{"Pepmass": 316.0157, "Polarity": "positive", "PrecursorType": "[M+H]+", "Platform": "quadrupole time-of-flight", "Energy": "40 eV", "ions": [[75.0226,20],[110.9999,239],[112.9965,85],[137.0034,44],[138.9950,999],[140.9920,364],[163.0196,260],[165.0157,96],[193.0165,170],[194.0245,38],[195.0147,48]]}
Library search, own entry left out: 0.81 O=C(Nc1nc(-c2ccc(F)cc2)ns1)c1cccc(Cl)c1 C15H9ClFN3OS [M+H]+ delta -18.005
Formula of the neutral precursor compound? C11H10ClN3O4S
What's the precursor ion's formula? C11H11ClN3O4S+
Main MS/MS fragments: 193.0165 C9H6ClN2O+, 110.9999 C6H4Cl+
SMILES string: NC(=O)CS(=O)(=O)Cc1noc(-c2ccc(Cl)cc2)n1
